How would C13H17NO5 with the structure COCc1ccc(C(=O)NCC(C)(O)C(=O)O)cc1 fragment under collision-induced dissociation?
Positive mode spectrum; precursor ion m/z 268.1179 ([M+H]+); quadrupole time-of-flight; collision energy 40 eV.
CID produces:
[
peak 89.039 100
peak 149.060 81
peak 121.065 7
peak 91.054 4
peak 118.042 4
]
